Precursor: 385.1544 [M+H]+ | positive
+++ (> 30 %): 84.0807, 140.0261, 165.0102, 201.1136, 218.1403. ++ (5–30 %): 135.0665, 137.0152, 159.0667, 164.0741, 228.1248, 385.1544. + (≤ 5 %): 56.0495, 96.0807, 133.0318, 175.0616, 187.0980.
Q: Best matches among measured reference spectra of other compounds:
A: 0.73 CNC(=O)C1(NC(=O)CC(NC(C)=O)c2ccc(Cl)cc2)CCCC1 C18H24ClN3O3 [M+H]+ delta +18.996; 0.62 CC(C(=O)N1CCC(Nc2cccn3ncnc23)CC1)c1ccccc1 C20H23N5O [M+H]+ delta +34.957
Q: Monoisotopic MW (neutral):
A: 384.1465
Q: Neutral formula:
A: C19H21ClN6O
Q: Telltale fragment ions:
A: 84.0807 = tetrahydropyridinium (piperidine type)
Q: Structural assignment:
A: O=C(CNc1cccc(Cl)c1)NC1CCCN(c2ncnc3[nH]ccc23)C1
Q: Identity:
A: BTK IN-1
Q: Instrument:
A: Orbitrap ID-X
Q: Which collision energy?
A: NCE 45%
